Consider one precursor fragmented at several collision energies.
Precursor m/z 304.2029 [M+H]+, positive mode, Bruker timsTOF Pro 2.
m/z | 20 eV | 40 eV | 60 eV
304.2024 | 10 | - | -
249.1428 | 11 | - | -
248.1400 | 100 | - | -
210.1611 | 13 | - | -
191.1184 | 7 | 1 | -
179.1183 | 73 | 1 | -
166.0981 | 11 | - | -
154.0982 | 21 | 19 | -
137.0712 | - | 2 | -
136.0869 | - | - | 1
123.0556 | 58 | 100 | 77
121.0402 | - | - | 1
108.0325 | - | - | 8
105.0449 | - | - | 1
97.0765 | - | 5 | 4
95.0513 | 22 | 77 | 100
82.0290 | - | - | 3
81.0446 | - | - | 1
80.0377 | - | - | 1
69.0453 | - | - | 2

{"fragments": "248.1400 C13H18N3O2+, 210.1611 C11H20N3O+, 179.1183 C10H15N2O+, 166.0981 C8H12N3O+, 154.0982 C7H12N3O+, 123.0556 C6H7N2O+", "formula": "C17H25N3O2", "smiles": "N(C)(Cc1ccoc1C)C(=O)c1cnn(C(C)(C)C)c1CC", "name": "1-tert-butyl-5-ethyl-N-methyl-N-[(2-methylfuran-3-yl)methyl]-1H-pyrazole-4-carboxamide"}
